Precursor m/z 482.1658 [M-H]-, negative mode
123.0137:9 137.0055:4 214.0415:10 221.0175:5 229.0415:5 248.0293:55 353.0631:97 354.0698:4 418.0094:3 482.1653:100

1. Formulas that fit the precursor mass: C20H32Cl2F5NO2 (+0.1 ppm), C19H33Cl2FN5O2P (-0.5 ppm), C22H28F2N3O5P (-0.8 ppm), C26H30ClN3O2S (-3.4 ppm); 148 CHNOPSFCl formulas within 5 ppm
2. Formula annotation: C26H30ClN3O2S
3. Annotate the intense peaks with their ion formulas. 123.0137 C6H5NS-
4. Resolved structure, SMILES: CCc1cc(C(c2ccc(Cl)cc2)N2CCN(CCO)CC2)c(NC(=O)c2ccccc2)s1
5. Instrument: Orbitrap ID-X
6. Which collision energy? merged NCE 20/45/60
